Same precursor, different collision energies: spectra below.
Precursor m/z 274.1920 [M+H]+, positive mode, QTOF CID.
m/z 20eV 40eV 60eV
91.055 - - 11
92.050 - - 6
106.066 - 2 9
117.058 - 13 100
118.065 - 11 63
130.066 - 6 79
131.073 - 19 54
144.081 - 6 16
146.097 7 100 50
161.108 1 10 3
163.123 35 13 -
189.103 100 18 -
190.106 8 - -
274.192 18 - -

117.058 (C8H7N+) becomes the base peak at high energy, while 189.103 (C11H13N2O+) holds that role at low energy.
1. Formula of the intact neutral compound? C16H23N3O
2. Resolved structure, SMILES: O=C(NC1CCCC1)N1CCC(c2ccccn2)CC1
3. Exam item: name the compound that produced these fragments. N-cyclopentyl-4-(pyridin-2-yl)piperidine-1-carboxamide
